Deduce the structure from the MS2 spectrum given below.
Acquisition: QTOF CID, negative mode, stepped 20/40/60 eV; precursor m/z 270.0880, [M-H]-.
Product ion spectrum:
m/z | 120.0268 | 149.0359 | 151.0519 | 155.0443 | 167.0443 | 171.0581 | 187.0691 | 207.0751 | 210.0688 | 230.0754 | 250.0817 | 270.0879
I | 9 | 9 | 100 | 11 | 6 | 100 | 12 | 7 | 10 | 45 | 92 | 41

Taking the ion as [M-H]-, the neutral mass is 270.0880 + 1.0073 = 271.0953 Da.
The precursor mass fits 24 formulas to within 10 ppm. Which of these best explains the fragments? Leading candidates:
C10H17F3NO2P +1.4 ppm, 36%
C8H14N7O2P +2.3 ppm, 30%
C6H15ClFN7O2 -2.6 ppm, 30%
C9H13F4N3O2 +3.3 ppm, 58%
C11H14FN3O4 -5.7 ppm, 55%
The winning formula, C9H13F4N3O2, shows a +3.3 ppm deviation and RDBE 3.
Which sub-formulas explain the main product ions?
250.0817 C9H11F3N3O2-, loss of hydrogen fluoride (FH)
230.0754 C9H10F2N3O2-, loss of F2H2
210.0688 C9H9FN3O2-, loss of F3H3
187.0691 C8H9F2N2O-, loss of CH3F2NO
171.0581 C7H8FN2O2-, loss of C2H4F3N
155.0443 C4H6F3N2O-, loss of C5H6FNO
151.0519 C7H7N2O2-, loss of C2H5F4N
149.0359 C7H5N2O2-, loss of C2H7F4N
120.0268 C4H4F2NO-, loss of C5H8F2N2O
Fragment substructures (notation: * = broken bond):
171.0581 *C(=O)CN1CC(F)CC1C(N)=O
155.0443 *N(*)CC(=O)NCC(F)(F)F
151.0519 *C(=O)CN1CC(*)CC1C(N)=O
The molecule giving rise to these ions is C1(F)CC(C(N)=O)N(CC(=O)NCC(F)(F)F)C1 (C9H13F4N3O2).
